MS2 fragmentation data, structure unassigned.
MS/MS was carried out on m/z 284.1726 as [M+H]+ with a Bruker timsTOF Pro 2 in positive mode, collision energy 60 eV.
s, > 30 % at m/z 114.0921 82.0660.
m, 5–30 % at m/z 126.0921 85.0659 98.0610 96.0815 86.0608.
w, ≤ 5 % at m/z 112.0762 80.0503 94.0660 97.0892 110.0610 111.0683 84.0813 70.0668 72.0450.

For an [M+H]+ ion, the uncharged species has mass 284.1726 - 1.0073 = 283.1653 Da.
We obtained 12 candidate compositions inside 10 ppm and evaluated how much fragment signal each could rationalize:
C9H22FN5O4 -0.9 ppm, 60%
C12H21N5O3 +3.1 ppm, 100%
C7H19F2N9O -9.7 ppm, 98%
Fragment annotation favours C12H21N5O3, with a +3.1 ppm error and RDBE of 5.
Assigned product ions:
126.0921 C7H12NO+, loss of C5H10N4O2
114.0921 C6H12NO+, loss of C6H10N4O2
112.0762 C6H10NO+, loss of C6H12N4O2
98.0610 C5H8NO+, loss of C7H14N4O2
96.0815 C6H10N+, loss of C6H12N4O3
86.0608 C4H8NO+, loss of C8H14N4O2
85.0659 C5H9O+, loss of C7H13N5O2
82.0660 C5H8N+, loss of C7H14N4O3
80.0503 C5H6N+, loss of C7H16N4O3
Proposed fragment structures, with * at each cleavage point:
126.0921 *CN1CCCC1(*)COC
114.0921 *N1CCCC1(*)COC
112.0762 *N1CCCC1(*)COC
Annotated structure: 1-{[3-(dimethylamino)-1,2,4-oxadiazol-5-yl]methyl}-2-(methoxymethyl)pyrrolidine-2-carboxamide (C12H21N5O3), COCC1(C(N)=O)CCCN1Cc1nc(N(C)C)no1
